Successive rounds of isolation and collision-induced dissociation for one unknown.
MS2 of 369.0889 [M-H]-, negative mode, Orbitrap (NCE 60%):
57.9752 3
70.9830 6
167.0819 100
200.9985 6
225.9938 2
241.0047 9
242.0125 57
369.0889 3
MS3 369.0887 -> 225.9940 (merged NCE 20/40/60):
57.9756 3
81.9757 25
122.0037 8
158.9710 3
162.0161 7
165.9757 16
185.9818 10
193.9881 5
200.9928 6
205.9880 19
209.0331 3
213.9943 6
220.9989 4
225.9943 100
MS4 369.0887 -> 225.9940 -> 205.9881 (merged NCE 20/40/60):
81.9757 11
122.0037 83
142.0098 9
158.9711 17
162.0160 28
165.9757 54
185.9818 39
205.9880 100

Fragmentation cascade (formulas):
C17H16F3N2O2S- -(C7H13NO2)-> C10H3F3NS- -(FH)-> C10H2F2NS-
{"formula": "C17H17F3N2O2S", "smiles": "CC1(C(=O)Nc2nc(-c3cccc(C(F)(F)F)c3)cs2)CCOCC1"}
